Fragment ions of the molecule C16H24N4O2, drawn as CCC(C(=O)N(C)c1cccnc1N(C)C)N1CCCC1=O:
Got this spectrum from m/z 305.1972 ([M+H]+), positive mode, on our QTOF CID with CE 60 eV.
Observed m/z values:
| m/z | rel. int. | ion |
|---|---|---|
| 69.0345 | 270 | C4H5O+ |
| 70.0661 | 30 | C4H8N+ |
| 96.0811 | 23 | C6H10N+ |
| 98.0606 | 54 | C5H8NO+ |
| 98.0970 | 277 | C6H12N+ |
| 126.0919 | 999 | C7H12NO+ |
Collision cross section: 165.8
